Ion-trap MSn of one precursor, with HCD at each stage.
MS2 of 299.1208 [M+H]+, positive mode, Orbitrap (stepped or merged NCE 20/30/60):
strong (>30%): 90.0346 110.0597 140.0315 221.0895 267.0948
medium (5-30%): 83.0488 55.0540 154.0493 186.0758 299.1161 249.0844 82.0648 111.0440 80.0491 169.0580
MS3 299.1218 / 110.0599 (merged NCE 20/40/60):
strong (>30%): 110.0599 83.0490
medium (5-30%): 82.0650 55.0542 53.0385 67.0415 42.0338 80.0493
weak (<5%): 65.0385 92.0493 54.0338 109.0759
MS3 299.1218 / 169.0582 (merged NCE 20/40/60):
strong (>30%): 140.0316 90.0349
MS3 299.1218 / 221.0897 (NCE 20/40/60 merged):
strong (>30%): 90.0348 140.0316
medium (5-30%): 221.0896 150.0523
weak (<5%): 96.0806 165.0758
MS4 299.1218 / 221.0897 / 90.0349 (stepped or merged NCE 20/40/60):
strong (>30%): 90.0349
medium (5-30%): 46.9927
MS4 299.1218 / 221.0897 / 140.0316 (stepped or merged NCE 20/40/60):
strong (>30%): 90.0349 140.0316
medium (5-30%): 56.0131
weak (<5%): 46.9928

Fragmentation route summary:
C11H18F3N2O4+, minus C5H10F3NO3 gives C6H8NO+
C11H18F3N2O4+, minus C6H10O3 gives C5H8F3N2O+
C11H18F3N2O4+, minus C2H6O3 gives C9H12F3N2O+, minus C5H7N gives C4H5F3NO+
1. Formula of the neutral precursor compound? C11H17F3N2O4
2. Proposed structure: COC1(C(=O)O)CCN(C(=O)N(C)CC(F)(F)F)CC1
